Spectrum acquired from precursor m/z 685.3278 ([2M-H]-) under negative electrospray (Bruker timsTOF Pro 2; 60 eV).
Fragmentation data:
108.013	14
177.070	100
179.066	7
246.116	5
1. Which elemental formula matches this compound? C14H25N5O3S
2. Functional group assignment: sulfonamide, urea, pyrrolidine, pyrazole
3. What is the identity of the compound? N-(1-tert-butyl-1H-pyrazol-4-yl)-3-(ethylsulfamoyl)pyrrolidine-1-carboxamide
4. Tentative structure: CCNS(=O)(=O)C1CCN(C(=O)Nc2cnn(C(C)(C)C)c2)C1
